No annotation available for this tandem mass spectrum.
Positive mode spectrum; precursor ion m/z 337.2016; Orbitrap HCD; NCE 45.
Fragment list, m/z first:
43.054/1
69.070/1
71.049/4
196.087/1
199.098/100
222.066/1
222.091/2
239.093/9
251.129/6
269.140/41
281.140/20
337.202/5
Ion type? [M+H]+
Chemical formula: C20H24N4O
Structure, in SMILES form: CCCc1nc(-c2cc3ccc(C)cc3nc2NC2CCCC2)no1
